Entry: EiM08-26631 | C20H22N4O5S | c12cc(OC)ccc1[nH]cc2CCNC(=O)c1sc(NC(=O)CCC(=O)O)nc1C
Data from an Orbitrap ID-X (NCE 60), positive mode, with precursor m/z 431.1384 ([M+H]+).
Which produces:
peak_mz <- c(174.0913, 159.0678, 159.0222, 143.0729, 213.0327, 171.0222, 241.0273)
rel <- c(100, 21, 15, 6, 5, 3, 2)
annotation <- c("C11H12NO+", "C10H9NO+", NA, "C10H9N+", "C8H9N2O3S+", "C6H7N2O2S+", "C9H9N2O4S+")
